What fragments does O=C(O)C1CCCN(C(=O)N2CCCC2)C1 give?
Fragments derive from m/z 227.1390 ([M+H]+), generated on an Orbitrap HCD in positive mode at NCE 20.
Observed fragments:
[55.054] 3 <C4H7+>; [72.081] 5 <C4H10N+>; [84.081] 8 <C5H10N+>; [98.060] 99 <C5H8NO+>; [112.076] 41 <C6H10NO+>
[209.129] 44 <C11H17N2O2+>; [227.139] 100 <C11H19N2O3+>
